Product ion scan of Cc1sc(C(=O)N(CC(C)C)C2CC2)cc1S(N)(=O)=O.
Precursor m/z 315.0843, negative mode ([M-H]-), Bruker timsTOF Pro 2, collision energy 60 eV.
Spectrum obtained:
77.9650 42 NO2S-
79.9801 100 H2NO2S-
96.0037 15 C5H4S-
116.0537 47
126.0026 7
150.1137 5
